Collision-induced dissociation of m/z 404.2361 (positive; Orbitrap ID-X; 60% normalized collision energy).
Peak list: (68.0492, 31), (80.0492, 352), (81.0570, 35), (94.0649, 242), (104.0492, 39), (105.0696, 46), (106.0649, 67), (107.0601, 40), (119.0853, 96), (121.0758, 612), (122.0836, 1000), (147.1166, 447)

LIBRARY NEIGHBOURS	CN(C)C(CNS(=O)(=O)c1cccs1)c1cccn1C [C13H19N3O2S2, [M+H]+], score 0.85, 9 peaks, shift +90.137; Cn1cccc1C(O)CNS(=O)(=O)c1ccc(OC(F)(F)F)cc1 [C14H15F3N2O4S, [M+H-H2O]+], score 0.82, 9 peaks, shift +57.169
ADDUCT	[M+H]+
FORMULA	C22H33N3O2S
PRECURSOR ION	C22H34N3O2S+
FRAGMENTS	147.1166 C11H15+; 122.0836 C7H10N2+; 121.0758 C7H9N2+; 107.0601 C6H7N2+; 106.0649 C7H8N+; 104.0492 C7H6N+; 94.0649 C6H8N+; 80.0492 C5H6N+
GROUPS	tertiary amine; sulfonamide; benzene ring; pyrrolidine
SMILES	O=S(=O)(NCC(c1cccn1C)N1CCCC1)c1c(C)c(C)c(C)c(C)c1C
